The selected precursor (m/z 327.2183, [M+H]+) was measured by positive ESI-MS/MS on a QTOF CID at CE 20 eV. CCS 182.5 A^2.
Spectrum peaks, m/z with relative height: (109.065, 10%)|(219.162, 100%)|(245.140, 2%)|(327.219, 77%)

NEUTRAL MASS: 326.2107
FRAGMENTS: 219.162 C12H19N4+, 109.065 C7H9O+
FORMULA: C19H26N4O
SMILES: c1(C2CN(C(=O)C=C3CCCC3)CC2C2CC2)nc(C2CC2)n[nH]1
NAME: 2-cyclopentylidene-1-[(3R,4R)-3-cyclopropyl-4-(3-cyclopropyl-1H-1,2,4-triazol-5-yl)pyrrolidin-1-yl]ethan-1-one
